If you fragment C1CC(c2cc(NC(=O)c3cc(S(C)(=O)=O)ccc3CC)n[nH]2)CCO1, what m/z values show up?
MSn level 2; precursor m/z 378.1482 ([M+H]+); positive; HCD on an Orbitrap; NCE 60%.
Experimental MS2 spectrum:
  132.057 [1000]
  211.042 [894]
  121.065 [511]
  133.065 [398]
  104.062 [287]
  281.153 [240]
  263.142 [150]
  93.070 [123]
